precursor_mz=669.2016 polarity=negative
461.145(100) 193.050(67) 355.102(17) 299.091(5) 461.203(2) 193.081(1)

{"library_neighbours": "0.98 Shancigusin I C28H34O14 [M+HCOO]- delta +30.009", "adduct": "[M+HCOO]-", "formula": "C29H36O15", "precursor_ion": "C30H37O17-", "fragments": "461.145 C23H25O10-; 355.102 C16H19O9-; 193.050 C10H9O4-", "smiles": "COc1cc(C=CC(=O)OCc2ccc(OC3OC(CO)C(O)C(O)C3O)cc2)ccc1OC1OC(CO)C(O)C(O)C1O", "name": "Bletilloside A", "instrument": "Orbitrap ID-X", "collision_energy": "NCE 20%"}
